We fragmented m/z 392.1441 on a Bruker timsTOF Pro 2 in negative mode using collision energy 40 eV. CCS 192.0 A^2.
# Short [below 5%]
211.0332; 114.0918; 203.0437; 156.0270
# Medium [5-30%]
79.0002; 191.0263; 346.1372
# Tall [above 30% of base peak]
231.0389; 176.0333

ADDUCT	[M+HCOO]-
NEUTRAL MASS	347.1457
PRECURSOR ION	C16H21F3N3O5-
FRAGMENTS	231.0389 C9H6F3N2O2-; 176.0333 C7H5F3NO-; 79.0002 C2HF2O-
FORMULA	C15H20F3N3O3
RDBE	6
GROUPS	urea, pyridine, morpholine, trifluoromethyl
SMILES	O1CCN(C(=O)NCc2ccnc(OCC(F)(F)F)c2)CC1CC
NAME	2-ethyl-N-{[2-(2,2,2-trifluoroethoxy)pyridin-4-yl]methyl}morpholine-4-carboxamide
